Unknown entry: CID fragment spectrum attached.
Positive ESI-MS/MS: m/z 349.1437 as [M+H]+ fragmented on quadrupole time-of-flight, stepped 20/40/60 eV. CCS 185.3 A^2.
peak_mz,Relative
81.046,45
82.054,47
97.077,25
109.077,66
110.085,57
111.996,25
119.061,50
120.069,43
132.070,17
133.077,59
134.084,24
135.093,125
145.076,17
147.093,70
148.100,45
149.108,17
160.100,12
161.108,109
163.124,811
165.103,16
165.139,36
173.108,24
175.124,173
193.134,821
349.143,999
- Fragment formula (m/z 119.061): C7H7N2+
- The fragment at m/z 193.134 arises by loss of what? C6H5ClN2O
- Which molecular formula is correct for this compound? C17H21ClN4O2
- Determine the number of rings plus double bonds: 9
- What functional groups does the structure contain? amide; pyridine; imidazole; aryl chloride
- 2D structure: CCn1ccnc1C(NC(=O)c1ccc(Cl)cn1)C1CCOCC1
